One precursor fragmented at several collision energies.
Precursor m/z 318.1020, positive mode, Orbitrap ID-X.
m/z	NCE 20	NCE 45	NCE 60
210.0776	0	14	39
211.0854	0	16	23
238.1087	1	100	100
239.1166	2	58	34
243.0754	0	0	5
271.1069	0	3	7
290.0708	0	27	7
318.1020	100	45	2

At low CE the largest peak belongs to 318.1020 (C14H16N5O2S+); by high CE, 238.1087 (C13H12N5+) is largest.
adduct	[M+H]+
fragments	290.0708 C12H12N5O2S+, 239.1166 C13H13N5+, 238.1087 C13H12N5+, 210.0776 C11H8N5+
formula	C14H15N5O2S
smiles	CCn1cnc2c(Nc3ccc(S(C)(=O)=O)cc3)ncnc21
